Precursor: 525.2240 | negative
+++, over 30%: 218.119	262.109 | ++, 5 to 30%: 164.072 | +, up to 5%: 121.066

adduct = [2M-H]-
formula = C14H17NO4
precursor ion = C28H33N2O8-
name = 1-(3-ethoxybenzoyl)pyrrolidine-3-carboxylic acid
smiles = C1CN(C(=O)c2cccc(OCC)c2)CC1C(=O)O
instrument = Bruker timsTOF Pro 2
collision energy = 20/40/60 eV combined
ccs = 222.1
